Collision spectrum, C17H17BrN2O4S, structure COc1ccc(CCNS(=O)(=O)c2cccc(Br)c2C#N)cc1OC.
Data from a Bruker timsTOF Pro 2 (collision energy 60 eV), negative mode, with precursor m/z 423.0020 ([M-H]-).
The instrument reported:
LARGE (>30%)	78.919, 121.029
MEDIUM (5-30%)	93.034, 179.945
SMALL (<5%)	136.056, 148.040
Collision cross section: 198.6
